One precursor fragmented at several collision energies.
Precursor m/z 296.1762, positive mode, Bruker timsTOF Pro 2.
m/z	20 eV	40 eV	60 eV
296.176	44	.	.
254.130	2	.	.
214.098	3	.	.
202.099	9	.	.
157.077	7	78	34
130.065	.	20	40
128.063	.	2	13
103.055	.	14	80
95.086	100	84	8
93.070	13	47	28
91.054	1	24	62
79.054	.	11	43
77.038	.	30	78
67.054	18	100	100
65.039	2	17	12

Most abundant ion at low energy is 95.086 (C7H11+); at high energy it is 67.054 (C5H7+).
{"adduct": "[M+H]+", "fragments": "157.077 C10H9N2+; 95.086 C7H11+; 93.070 C7H9+; 91.054 C7H7+; 79.054 C6H7+; 77.038 C6H5+; 67.054 C5H7+; 65.039 C5H5+", "formula": "C18H21N3O", "smiles": "C1(C(NC(=O)Cn2cc(-c3ccccc3)cn2)C2CC2)CC1"}
